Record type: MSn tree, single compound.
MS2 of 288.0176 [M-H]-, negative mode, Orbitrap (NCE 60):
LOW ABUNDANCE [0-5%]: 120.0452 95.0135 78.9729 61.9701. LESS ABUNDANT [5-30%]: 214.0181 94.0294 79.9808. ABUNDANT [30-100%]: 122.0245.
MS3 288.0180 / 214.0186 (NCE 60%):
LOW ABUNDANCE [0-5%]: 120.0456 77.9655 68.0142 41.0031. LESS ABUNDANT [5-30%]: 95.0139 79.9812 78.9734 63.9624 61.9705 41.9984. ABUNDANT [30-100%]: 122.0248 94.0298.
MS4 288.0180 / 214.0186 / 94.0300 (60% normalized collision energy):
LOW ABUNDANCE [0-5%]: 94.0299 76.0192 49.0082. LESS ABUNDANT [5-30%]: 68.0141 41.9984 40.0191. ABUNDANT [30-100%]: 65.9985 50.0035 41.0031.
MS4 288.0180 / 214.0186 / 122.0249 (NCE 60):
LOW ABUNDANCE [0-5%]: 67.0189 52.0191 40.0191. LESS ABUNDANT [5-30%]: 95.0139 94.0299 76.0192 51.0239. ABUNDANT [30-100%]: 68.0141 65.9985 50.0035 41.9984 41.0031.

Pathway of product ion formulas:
C10H10NO7S-, minus C2H2O3 gives C8H8NO4S-
Neutral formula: C10H11NO7S
Molecular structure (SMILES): O=C(O)CONS(=O)(=O)c1ccc2c(c1)OCCO2
